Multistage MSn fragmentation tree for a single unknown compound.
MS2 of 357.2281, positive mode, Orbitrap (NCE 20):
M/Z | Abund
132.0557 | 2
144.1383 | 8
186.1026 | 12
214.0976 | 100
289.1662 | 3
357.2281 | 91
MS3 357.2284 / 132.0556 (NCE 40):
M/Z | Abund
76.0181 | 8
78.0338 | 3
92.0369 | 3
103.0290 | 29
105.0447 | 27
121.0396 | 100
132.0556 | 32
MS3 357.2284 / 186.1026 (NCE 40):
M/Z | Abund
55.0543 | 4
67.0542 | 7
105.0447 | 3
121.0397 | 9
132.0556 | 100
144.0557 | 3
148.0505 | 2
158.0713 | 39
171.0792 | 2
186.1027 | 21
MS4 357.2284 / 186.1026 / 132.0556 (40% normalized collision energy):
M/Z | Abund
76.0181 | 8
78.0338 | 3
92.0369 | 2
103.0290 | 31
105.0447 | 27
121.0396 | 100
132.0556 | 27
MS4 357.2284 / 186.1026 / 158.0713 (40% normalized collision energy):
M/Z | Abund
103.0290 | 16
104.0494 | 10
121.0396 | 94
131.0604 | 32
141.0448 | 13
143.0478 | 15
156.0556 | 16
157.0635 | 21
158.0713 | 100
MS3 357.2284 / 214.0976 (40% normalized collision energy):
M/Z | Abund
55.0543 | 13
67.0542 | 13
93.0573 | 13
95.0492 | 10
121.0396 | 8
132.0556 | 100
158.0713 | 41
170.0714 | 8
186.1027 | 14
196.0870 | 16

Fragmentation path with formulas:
C20H29N4O2+, minus C13H23NO2 gives C7H6N3+
C20H29N4O2+, minus C9H17NO2 gives C11H12N3+, minus C4H6 gives C7H6N3+
C20H29N4O2+, minus C9H17NO2 gives C11H12N3+, minus C2H4 gives C9H8N3+
C20H29N4O2+, minus C8H17NO gives C12H12N3O+
ADDUCT: [M+H]+
FORMULA: C20H28N4O2
SMILES: CC(C)C1CN(C(=O)C2CCN(c3ccc(C#N)cn3)CC2)CCCO1
